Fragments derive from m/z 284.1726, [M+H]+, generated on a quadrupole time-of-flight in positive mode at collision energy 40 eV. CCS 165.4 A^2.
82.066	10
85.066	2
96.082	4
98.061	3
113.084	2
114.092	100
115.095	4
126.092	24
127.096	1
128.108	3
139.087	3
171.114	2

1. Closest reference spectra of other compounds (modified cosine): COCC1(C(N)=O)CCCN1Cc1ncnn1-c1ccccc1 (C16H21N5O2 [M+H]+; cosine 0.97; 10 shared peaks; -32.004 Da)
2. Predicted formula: C12H21N5O3
3. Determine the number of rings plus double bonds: 5
4. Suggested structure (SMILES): COCC1(C(N)=O)CCCN1Cc1nc(N(C)C)no1
